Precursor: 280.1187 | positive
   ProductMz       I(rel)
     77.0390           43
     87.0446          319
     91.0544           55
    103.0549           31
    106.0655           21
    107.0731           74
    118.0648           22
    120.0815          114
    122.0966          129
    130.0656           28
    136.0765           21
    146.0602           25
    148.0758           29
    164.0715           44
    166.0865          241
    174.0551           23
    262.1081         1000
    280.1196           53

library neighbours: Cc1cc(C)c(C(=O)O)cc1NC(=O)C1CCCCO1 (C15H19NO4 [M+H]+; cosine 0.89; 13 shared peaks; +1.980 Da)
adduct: [M+H]+
formula: C14H17NO5
precursor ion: C14H18NO5+
smiles: Cc1cc(C)c(C(=O)O)cc1NC(=O)C1COCCO1
name: 5-(1,4-dioxane-2-amido)-2,4-dimethylbenzoic acid
instrument: Bruker timsTOF Pro 2
collision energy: 20/40/60 eV combined
